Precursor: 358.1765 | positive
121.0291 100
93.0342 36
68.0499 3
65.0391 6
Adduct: [M+H]+. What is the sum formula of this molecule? C19H23N3O4. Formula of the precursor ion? C19H24N3O4+. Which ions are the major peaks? 121.0291 C7H5O2+; 93.0342 C6H5O+; 65.0391 C5H5+. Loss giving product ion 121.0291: C12H19N3O2. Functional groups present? amide, alcohol, benzene ring, pyrrolidine. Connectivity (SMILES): Cc1nnc(C2CC(O)CN2C(=O)c2ccc(OC3CCCC3)cc2)o1. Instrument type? Bruker timsTOF Pro 2. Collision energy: 60 eV. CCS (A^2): 192.8.
